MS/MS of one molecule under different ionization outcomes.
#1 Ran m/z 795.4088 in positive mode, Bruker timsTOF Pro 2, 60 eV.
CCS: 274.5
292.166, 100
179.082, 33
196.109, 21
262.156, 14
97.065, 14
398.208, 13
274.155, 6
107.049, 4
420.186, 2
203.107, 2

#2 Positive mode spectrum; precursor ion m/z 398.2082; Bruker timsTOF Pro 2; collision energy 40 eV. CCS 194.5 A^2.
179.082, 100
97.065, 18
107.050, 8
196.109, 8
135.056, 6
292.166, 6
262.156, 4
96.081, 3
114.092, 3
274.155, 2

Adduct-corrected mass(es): 397.2008 from 795.4088 as [2M+H]+; 397.2009 from 398.2082 as [M+H]+.
{"formula": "C22H27N3O4", "fragments": "from the [2M+H]+ precursor, 292.166 C15H22N3O3+; 262.156 C14H20N3O2+; 196.109 C9H14N3O2+; 179.082 C9H11N2O2+; 97.065 C6H9O+", "smiles": "CC1Cc2c(C(=O)N3Cc4ccccc4OC4(CCOCC4)C3)n[nH]c2C(C)O1"}
